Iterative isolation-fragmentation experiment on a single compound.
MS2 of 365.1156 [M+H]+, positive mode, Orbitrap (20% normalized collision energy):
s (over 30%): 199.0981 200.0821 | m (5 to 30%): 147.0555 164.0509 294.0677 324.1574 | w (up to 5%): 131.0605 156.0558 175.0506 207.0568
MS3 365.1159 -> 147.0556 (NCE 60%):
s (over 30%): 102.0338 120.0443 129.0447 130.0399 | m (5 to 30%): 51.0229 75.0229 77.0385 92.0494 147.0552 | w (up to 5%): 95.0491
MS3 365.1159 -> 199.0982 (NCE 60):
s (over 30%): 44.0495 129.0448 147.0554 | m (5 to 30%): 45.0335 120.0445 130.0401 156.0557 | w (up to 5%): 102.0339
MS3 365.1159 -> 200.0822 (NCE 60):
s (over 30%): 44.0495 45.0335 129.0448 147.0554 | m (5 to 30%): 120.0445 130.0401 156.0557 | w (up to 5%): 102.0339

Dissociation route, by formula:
C18H14FN6O2+ -(C7H4FN3O)-> C11H10N3O+
formula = C18H13FN6O2
smiles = O=C(NCCn1nnc2ccc(F)cc2c1=O)c1cnc2ccccc2n1
